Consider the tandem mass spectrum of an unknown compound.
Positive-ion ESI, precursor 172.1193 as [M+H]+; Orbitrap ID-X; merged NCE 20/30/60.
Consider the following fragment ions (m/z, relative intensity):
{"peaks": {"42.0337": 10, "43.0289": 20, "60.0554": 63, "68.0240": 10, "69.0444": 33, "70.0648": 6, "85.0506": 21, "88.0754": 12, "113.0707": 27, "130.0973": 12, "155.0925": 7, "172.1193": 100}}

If [M+H]+ is correct, the neutral compound is 172.1193 - 1.0073 = 171.1120 Da.
Only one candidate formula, C6H13N5O, falls inside +/-5 ppm (+0.1 ppm; RDBE 3).
Which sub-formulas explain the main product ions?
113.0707 C5H9N2O+, loss of CH5N3
85.0506 C2H5N4+, loss of morpholine (C4H9NO)
69.0444 C3H5N2+, loss of C3H9N3O
60.0554 CH6N3+, loss of C5H8N2O
43.0289 CH3N2+, loss of C5H11N3O
Putative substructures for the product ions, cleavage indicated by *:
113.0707 *C(=N)N1CCOCC1
85.0506 *C(=N)N=C(N)N
60.0554 *N=C(N)N
The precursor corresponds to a C6H13N5O species with structure N=C(N=C(N)N)N1CCOCC1.
Class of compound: Guanidines
